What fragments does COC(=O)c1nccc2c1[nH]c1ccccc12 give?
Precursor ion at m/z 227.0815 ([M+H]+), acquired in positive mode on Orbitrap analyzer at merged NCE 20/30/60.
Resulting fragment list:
Dominant [30-100%]: 140.049 167.060 185.071 213.066 227.082. Minor [0-5%]: 195.055.
